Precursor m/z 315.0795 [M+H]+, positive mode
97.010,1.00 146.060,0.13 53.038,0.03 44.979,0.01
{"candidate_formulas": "C16H14N2O3S (-0.9 ppm), C24H10O (-3.0 ppm), C9H17ClFN4O3P (+3.6 ppm); 37 CHNOPSFCl formulas within 5 ppm", "formula": "C16H14N2O3S", "fragments": "146.060 C9H8NO+; 97.010 C5H5S+", "rdbe": "11", "groups": "amide, methoxy, benzene ring, thiophene", "smiles": "COc1ccc(-c2cnc(C(=O)NCc3cccs3)o2)cc1", "instrument": "Orbitrap ID-X", "collision_energy": "NCE 60%"}
